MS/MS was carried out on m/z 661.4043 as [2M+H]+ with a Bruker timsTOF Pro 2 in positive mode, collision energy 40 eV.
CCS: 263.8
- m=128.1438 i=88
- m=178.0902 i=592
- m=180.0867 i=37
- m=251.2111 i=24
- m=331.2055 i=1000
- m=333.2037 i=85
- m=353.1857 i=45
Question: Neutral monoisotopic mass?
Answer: 330.1977
Question: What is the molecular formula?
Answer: C16H30N2O3S
Question: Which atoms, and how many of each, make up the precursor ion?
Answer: C32H61N4O6S2+
Question: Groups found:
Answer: sulfone; urea
Question: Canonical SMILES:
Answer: CC1CCCCC1CNC(=O)NC1CCCC(S(C)(=O)=O)C1
